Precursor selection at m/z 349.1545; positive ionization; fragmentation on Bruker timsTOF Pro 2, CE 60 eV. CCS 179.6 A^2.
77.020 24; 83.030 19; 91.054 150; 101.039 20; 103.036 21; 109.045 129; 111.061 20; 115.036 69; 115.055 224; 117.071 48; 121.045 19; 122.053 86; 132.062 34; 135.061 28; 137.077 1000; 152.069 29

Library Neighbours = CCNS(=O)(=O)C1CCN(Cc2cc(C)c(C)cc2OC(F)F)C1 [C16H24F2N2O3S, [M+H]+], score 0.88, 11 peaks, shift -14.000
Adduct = [M+H]+
Candidate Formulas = C13H21F5N2O3 (0.0 ppm), C14H25F4O3P (-1.5 ppm), C16H20F4N2O2 (+3.3 ppm), C16H26F2N2S2 (-9.5 ppm); 67 CHNOPSFCl formulas within 10 ppm
Formula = C16H20F4N2O2
Groups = alcohol; urea; benzene ring; piperidine; trifluoromethyl; aryl fluoride
Smiles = Cc1cc(CNC(=O)N2CCC(O)(C(F)(F)F)CC2)cc(C)c1F
